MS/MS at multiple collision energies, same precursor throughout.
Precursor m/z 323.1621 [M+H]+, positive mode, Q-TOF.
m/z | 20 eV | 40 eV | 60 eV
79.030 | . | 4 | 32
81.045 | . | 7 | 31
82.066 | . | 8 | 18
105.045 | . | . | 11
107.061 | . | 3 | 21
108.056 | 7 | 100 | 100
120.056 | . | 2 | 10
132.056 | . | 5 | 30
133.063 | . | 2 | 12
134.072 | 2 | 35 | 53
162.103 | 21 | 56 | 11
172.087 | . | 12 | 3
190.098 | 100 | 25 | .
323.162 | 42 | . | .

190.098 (C10H12N3O+) is most intense at low collision energy but is overtaken by 108.056 (C5H6N3+) at high collision energy.
fragments	190.098 C10H12N3O+; 172.087 C10H10N3+; 162.103 C9H12N3+; 134.072 C7H8N3+; 132.056 C7H6N3+; 120.056 C6H6N3+; 108.056 C5H6N3+; 107.061 C6H7N2+
formula	C17H18N6O
smiles	O=C(Nc1ccc2[nH]ncc2c1)C1CCN(c2cnccn2)CC1
name	N-(1H-indazol-5-yl)-1-(pyrazin-2-yl)piperidine-4-carboxamide
